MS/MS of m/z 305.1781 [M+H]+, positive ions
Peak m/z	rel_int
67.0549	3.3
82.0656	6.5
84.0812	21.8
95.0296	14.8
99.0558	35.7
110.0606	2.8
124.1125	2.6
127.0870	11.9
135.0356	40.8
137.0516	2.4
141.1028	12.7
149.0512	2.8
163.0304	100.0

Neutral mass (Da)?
304.1699
Neutral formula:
C16H21FN4O
Best-matching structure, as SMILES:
CC(C)NC1CCN(c2nc(-c3ccc(F)cc3)no2)CC1
MS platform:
Bruker timsTOF Pro 2
Collision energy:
40 eV
CCS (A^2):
174.1
